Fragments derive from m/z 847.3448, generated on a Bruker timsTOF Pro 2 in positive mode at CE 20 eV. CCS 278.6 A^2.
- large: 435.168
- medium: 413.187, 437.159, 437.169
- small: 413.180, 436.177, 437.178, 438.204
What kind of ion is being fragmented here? [2M+Na]+
Formula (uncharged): C18H28N4O5S
Can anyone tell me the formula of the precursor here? C36H56N8NaO10S2+
